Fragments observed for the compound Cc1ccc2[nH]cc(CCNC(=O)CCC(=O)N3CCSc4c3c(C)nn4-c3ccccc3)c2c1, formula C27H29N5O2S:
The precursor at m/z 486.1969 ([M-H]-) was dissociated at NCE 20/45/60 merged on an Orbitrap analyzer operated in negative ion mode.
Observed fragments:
TALL, > 30 % at m/z 230.0757 [C12H12N3S-].
MEDIUM, 5–30 % at m/z 57.9752	98.0243 [C4H4NO2-]	131.0611	255.1129 [C15H15N2O2-]	486.1961 [C27H28N5O2S-].
SHORT, ≤ 5 % at m/z 56.9799 [C2HS-]	143.0611	172.0879 [C10H10N3-]	204.0598 [C10H10N3S-].
